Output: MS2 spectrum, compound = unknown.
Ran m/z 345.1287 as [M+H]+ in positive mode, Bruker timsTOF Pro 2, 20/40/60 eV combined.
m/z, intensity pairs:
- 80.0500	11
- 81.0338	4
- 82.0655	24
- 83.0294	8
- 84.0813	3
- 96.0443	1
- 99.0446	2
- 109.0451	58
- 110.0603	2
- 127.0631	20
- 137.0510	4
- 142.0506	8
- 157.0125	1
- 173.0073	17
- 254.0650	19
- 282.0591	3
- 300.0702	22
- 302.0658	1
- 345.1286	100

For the [M+H]+ case the neutral comes to 345.1287 - 1.0073 = 344.1214 Da.
formula_candidates=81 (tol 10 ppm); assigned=C15H21FN2O4S; error=+2.4 ppm; rdbe=6
Candidate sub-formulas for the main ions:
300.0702 C13H15FNO4S+, loss of dimethylamine or ethylamine (C2H7N)
254.0650 C12H13FNO2S+, loss of C3H9NO2
127.0631 C6H9NO2+, loss of C9H13FNO2S
109.0451 C7H6F+, loss of C8H16N2O4S; fluorobenzyl
82.0655 C5H8N+, loss of C10H14FNO4S
Q: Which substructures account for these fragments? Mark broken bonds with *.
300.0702 *C1CC(C(=O)O)CN(S(=O)(=O)c2ccc(C)c(F)c2)C1
254.0650 *C1CC(*)CN(S(=O)(=O)c2ccc(C)c(F)c2)C1
127.0631 *C1CC(C(=O)O)CN(*)C1
109.0451 *c1ccc(C)c(F)c1
So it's Cc1ccc(S(=O)(=O)N2CC(C(=O)O)CC(N(C)C)C2)cc1F, which fits C15H21FN2O4S.
